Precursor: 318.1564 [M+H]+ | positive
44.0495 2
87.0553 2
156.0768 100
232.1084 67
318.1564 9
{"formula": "C15H19N5O3", "precursor_ion": "C15H20N5O3+", "smiles": "Cc1nn(CCNC(=O)N2CCNC2=O)c(C)c1-c1ccco1", "instrument": "Orbitrap ID-X", "collision_energy": "NCE 30%"}
